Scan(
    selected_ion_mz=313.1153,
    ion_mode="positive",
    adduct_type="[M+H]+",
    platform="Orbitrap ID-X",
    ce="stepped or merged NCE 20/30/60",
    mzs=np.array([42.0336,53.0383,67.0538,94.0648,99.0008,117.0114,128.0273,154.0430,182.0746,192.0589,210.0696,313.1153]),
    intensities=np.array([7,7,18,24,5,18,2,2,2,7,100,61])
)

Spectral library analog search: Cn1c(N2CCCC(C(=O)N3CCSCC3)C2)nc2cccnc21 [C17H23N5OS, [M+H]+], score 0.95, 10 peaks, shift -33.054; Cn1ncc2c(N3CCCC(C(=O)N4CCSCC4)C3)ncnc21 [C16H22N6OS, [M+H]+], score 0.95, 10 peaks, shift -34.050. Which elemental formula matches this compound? C13H20N4OS2. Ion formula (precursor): C13H21N4OS2+. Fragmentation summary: 210.0696 C9H12N3OS+, 192.0589 C9H10N3S+, 99.0008 C3H3N2S+, 94.0648 C6H8N+, 67.0538 C5H7+, 53.0383 C4H5+, 42.0336 C2H4N+. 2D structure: Cc1nnc(N2CCCC(C(=O)N3CCSCC3)C2)s1.
